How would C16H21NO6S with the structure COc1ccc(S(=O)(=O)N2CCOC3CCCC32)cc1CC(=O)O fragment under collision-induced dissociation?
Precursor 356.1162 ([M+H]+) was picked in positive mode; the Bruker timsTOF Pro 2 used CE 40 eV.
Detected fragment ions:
high (>30%): 98.061 [C5H8NO+], 109.065 [C7H9O+], 110.097 [C7H12N+], 133.029 [C8H5O2+], 137.060 [C8H9O2+], 149.024 [C8H5O3+], 165.055 [C9H9O3+]. mid (5-30%): 105.034 [C7H5O+].
CCS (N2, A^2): 174.9
